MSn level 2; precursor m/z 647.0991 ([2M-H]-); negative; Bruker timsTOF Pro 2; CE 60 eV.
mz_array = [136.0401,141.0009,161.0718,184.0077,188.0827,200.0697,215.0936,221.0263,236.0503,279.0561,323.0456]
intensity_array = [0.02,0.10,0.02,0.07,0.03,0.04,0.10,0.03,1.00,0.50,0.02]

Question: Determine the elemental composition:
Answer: C12H12N4O5S
Question: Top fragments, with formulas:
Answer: 184.0077 C7H6NO3S-, 141.0009 C6H5O2S-
Question: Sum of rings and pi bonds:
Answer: 9
Question: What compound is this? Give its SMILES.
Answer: Cn1ncc(NS(=O)(=O)c2ccc(C(N)=O)cc2)c1C(=O)O
